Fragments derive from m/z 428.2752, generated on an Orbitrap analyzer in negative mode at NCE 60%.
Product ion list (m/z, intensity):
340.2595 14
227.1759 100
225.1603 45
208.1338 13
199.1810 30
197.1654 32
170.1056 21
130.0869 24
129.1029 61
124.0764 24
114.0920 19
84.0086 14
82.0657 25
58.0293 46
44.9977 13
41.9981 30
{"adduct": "[M+HCOO]-", "formula": "C20H37N3O4", "class": "Organic acids and derivatives > Carboxylic acids and derivatives > Amino acids, peptides, and analogues", "name": "Calpain inhibitor I", "smiles": "CCCCC(C=O)NC(=O)C(CC(C)C)NC(=O)C(CC(C)C)NC(C)=O"}
